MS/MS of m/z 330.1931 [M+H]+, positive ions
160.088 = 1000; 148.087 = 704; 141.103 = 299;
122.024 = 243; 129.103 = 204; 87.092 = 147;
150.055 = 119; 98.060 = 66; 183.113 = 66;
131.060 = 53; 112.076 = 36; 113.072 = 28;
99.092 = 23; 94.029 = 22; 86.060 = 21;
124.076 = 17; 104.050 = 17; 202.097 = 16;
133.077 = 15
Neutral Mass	329.1852
Formula	C17H23N5O2
Fragments	160.088 C9H10N3+, 148.087 C8H10N3+, 141.103 C7H13N2O+
Groups	amide, nitrile, pyridine, piperazine
Smiles	O=C(C)N1CCN(C(=O)CCNc2nc(C)cc(C)c2C#N)CC1
Instrument	Bruker timsTOF Pro 2
Collision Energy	40 eV
Ccs	180.7
